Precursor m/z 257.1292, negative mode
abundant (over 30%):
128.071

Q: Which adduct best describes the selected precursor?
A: [M-H]-
Q: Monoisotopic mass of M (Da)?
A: 258.1368
Q: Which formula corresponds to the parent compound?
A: C15H18N2O2
Q: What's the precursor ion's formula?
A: C15H17N2O2-
Q: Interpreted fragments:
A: 128.071 C6H10NO2-
Q: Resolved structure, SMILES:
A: CN(Cc1ccc2cc[nH]c2c1)CC1CC1C(=O)O
Q: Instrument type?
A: Bruker timsTOF Pro 2
Q: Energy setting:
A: 40 eV
Q: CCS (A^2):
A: 170.8
